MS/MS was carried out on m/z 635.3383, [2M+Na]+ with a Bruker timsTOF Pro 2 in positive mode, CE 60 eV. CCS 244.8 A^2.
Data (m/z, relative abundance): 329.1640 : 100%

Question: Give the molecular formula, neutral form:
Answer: C17H23FN2O2
Question: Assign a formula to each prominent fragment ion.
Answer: 329.1640 C17H23FN2NaO2+
